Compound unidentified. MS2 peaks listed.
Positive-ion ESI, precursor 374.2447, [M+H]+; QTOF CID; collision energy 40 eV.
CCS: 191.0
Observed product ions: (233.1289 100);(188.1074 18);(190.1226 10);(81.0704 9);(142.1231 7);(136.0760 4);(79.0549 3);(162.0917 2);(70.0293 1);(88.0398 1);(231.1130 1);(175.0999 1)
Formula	C21H31N3O3
Smiles	COc1cccc(N2CCC(CNC(=O)N3CCOCC4(CCC4)C3)C2)c1
